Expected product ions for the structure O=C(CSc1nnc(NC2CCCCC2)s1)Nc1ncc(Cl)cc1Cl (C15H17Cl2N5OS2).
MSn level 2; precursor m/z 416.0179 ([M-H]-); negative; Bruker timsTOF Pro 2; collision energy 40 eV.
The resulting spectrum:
274.9556 <0.080>
254.0403 <0.055>
213.0396 <0.074>
200.9736 <0.300>
185.9617 <0.151>
160.9679 <0.577> <C5H3Cl2N2->
155.0651 <0.638>
124.9915 <0.131> <C5H2ClN2->
123.0919 <0.070>
89.9482 <1.000>
71.9791 <0.151>
Collision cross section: 196.5
